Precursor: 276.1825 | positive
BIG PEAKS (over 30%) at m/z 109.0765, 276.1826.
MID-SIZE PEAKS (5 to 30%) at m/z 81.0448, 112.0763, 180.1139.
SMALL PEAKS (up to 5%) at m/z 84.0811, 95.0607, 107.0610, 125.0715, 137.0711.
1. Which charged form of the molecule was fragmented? [M+H]+
2. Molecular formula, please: C14H21N5O
3. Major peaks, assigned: 180.1139 C9H14N3O+, 112.0763 C6H10NO+, 109.0765 C6H9N2+, 107.0610 C6H7N2+, 81.0448 C4H5N2+
4. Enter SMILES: CCn1ccnc1CN1CCOC(Cn2cccn2)C1
5. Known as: 4-[(1-ethyl-1H-imidazol-2-yl)methyl]-2-[(1H-pyrazol-1-yl)methyl]morpholine
6. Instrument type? Bruker timsTOF Pro 2
7. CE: 20/40/60 eV combined
8. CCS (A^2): 159.6
